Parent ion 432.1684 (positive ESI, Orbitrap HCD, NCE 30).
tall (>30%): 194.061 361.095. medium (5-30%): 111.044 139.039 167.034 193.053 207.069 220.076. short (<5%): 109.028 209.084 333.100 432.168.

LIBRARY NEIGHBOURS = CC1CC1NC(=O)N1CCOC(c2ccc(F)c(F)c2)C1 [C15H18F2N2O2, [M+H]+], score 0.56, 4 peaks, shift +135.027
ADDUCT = [M+H]+
NEUTRAL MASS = 431.1612
FORMULA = C22H26ClN3O4
FRAGMENTS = 361.095 C18H18ClN2O4+, 193.053 C10H10ClN2+, 111.044 C6H7O2+
NEUTRAL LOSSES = C4H9N (pyrrolidine) to 361.095
GROUPS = amide; tertiary amine; aniline nitrogen; benzene ring; piperazine; pyrrolidine; aryl chloride
SMILES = O=C(COc1coc(CN2CCN(c3cccc(Cl)c3)CC2)cc1=O)N1CCCC1
